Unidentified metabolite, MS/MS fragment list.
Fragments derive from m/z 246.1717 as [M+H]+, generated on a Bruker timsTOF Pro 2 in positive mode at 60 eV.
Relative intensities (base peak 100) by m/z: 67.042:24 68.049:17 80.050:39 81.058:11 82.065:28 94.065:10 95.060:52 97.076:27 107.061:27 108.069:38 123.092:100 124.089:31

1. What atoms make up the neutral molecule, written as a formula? C13H19N5
2. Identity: N-[(3-ethyl-1-methyl-1H-pyrazol-4-yl)methyl]-3,6-dimethylpyrazin-2-amine
3. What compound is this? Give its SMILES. CCc1nn(C)cc1CNc1nc(C)cnc1C
